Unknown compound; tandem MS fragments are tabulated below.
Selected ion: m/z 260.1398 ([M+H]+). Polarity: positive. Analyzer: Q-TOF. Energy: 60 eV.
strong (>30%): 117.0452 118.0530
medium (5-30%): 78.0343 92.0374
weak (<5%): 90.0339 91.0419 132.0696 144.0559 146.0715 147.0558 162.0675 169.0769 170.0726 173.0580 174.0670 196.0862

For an [M+H]+ ion, the uncharged species has mass 260.1398 - 1.0073 = 259.1325 Da.
10 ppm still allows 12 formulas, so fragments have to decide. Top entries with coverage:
C14H17N3O2 +1.7 ppm, 99%
C12H22NO3P -4.7 ppm, 98%
C13H22ClNO2 -5.3 ppm, 89%
C7H14FN9O +7.7 ppm, 79%
Top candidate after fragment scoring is C14H17N3O2 at +1.7 ppm with RDBE 8.
Interpreting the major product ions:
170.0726 C10H8N3+, loss of C4H10O2
118.0530 C7H6N2+, loss of C7H12NO2
117.0452 C7H5N2+, loss of C7H13NO2
Note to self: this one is O=C(NCC(O)C1CCC1)c1ccc2nccn2c1, C14H17N3O2.
